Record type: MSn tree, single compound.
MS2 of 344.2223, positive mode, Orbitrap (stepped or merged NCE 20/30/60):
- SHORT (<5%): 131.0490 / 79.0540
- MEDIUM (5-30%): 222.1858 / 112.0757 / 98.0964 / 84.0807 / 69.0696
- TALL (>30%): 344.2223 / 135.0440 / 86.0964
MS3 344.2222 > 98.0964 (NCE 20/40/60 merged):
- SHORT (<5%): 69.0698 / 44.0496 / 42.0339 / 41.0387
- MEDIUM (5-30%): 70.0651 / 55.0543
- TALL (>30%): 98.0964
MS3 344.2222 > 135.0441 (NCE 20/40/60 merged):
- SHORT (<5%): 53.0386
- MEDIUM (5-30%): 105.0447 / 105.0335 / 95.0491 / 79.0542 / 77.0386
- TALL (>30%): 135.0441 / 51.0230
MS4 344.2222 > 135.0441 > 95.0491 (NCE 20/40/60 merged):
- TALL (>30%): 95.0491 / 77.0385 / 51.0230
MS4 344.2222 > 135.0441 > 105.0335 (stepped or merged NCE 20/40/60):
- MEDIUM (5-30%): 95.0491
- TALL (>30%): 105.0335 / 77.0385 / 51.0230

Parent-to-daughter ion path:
C21H30NO3+ -(C15H18O3)-> C6H12N+
C21H30NO3+ -(C13H23NO)-> C8H7O2+ -(C2O)-> C6H7O+
C21H30NO3+ -(C13H23NO)-> C8H7O2+ -(CH2O)-> C7H5O+
Which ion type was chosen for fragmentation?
[M+H]+
Which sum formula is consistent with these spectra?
C21H29NO3
Class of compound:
Organoheterocyclic compounds / Benzodioxoles
Annotated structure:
O=C(CCCCCCC=Cc1ccc2c(c1)OCO2)N1CCCCC1
Which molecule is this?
Piperoleine B
